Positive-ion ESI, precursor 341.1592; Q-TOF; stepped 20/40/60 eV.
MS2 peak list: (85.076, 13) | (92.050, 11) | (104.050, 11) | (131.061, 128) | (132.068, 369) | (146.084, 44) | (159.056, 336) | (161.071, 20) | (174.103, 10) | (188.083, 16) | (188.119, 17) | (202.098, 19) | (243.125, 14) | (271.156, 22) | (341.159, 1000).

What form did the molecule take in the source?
[M+H]+
Neutral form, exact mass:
340.1511
Annotated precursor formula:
C16H20F3N4O+
Peak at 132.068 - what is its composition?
C8H8N2+
What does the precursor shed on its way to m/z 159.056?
C7H13F3N2
Formula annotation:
C16H19F3N4O
Molecular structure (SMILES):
CC(N1CCN(C(=O)c2ccc3c(c2)ncn3C)CC1)C(F)(F)F
